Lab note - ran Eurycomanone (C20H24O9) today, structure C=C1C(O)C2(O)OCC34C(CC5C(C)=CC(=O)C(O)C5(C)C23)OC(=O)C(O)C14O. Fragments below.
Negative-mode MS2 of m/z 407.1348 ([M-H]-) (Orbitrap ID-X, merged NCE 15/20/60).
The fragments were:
mz 343.117 rel_int 1.00 annotation C19H19O6-, mz 299.128 rel_int 0.64 annotation C18H19O4-, mz 389.123 rel_int 0.23 annotation C20H21O8-, mz 125.024 rel_int 0.14 annotation C6H5O3-, mz 345.133 rel_int 0.09 annotation C19H21O6-, mz 283.096 rel_int 0.07 annotation C17H15O4-, mz 137.060 rel_int 0.07 annotation C8H9O2-, mz 315.123 rel_int 0.06 annotation C18H19O5-, mz 44.998 rel_int 0.06 annotation CHO2-, mz 149.061 rel_int 0.05 annotation C9H9O2-,
mz 121.066 rel_int 0.03 annotation C8H9O-, mz 163.040 rel_int 0.03 annotation C9H7O3-, mz 135.045 rel_int 0.03 annotation C8H7O2-, mz 281.117 rel_int 0.03 annotation C18H17O3-, mz 99.045 rel_int 0.03 annotation C5H7O2-, mz 201.091 rel_int 0.03 annotation C13H13O2-, mz 271.134 rel_int 0.03 annotation C17H19O3-, mz 317.139 rel_int 0.03 annotation C18H21O5-, mz 287.128 rel_int 0.03 annotation C17H19O4-, mz 255.101 rel_int 0.03 annotation C16H15O3-
